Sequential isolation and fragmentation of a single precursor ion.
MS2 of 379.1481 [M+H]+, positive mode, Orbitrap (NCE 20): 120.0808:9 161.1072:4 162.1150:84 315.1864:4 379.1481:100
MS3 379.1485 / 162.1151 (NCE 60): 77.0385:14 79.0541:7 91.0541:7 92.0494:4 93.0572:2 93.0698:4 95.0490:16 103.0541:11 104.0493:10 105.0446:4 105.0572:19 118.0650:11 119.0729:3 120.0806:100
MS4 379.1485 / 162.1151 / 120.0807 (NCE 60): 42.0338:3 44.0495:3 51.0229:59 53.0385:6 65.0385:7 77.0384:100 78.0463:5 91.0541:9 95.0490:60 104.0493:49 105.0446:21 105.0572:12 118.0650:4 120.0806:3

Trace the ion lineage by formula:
C19H24FN2O3S+, minus C9H10FO3S gives C10H14N2+, minus C2H4N gives C8H10N+
Q: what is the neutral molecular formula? C19H23FN2O3S
Resolved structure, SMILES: O=S(=O)(CCCOc1ccc(F)cc1)N1CCN(c2ccccc2)CC1
